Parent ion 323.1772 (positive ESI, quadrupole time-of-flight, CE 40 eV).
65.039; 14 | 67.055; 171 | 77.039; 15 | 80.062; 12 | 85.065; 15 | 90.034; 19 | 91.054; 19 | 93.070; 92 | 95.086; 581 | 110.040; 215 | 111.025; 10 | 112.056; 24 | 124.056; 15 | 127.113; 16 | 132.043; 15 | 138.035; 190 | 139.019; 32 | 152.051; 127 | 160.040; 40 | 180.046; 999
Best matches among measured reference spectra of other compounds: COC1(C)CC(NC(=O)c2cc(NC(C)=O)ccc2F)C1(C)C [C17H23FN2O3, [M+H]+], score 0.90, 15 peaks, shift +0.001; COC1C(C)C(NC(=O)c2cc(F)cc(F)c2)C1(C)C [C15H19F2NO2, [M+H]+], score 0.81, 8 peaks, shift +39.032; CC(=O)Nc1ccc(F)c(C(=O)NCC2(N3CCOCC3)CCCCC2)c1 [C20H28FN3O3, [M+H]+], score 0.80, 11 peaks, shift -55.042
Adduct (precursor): [M+H]+
Q: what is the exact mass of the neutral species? 322.1693
Formula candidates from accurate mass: C17H23FN2O3 (+2.0 ppm), C14H28Cl2N4 (+2.5 ppm), C15H28FO4P (-3.1 ppm), C10H26N8S2 (-7.0 ppm), C12H26N4O4S (+7.6 ppm); 28 CHNOPSFCl formulas within 10 ppm
Based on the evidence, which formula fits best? C17H23FN2O3
Assign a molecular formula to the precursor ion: C17H24FN2O3+
Q: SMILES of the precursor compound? COC1(C)CC(NC(=O)c2ccc(F)c(NC(C)=O)c2)C1(C)C
Record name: 3-acetamido-4-fluoro-N-(3-methoxy-2,2,3-trimethylcyclobutyl)benzamide
